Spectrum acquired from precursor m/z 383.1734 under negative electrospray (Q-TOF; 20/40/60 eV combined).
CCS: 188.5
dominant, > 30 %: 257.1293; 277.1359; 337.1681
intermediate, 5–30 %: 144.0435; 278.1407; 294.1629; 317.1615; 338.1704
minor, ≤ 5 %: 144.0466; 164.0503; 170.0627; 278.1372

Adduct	[M+HCOO]-
Neutral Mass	338.1754
Candidate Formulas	C16H23FN4O3 (-0.7 ppm), C16H31FO2S2 (+0.7 ppm), C16H23F5N2 (-8.7 ppm); 38 CHNOPSFCl formulas within 10 ppm
Formula	C16H23FN4O3
Fragments	337.1681 C16H22FN4O3-; 317.1615 C16H21N4O3-; 294.1629 C15H21FN3O2-; 277.1359 C15H18FN2O2-; 257.1293 C15H17N2O2-
Neutral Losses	CH2O2 (formic acid from the adduct) to 337.1681
Smiles	NC(=O)NC(CC(=O)NCCN1CCOCC1)c1ccccc1F
